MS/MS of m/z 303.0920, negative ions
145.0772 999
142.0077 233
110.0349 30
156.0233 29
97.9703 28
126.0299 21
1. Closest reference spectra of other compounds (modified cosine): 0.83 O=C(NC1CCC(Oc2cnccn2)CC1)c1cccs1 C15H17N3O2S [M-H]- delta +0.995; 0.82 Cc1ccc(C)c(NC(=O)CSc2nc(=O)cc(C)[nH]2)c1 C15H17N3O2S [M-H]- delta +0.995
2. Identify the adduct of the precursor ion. [M-H]-
3. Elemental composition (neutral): C14H16N4O2S
4. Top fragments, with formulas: 142.0077 C4H4N3OS-
5. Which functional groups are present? amide; thioether; benzene ring
6. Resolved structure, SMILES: Cc1cc(C)ccc1NC(=O)CSc1nnc(C)c(O)n1
7. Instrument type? Bruker timsTOF Pro 2
8. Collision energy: 60 eV
9. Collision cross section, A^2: 181.9
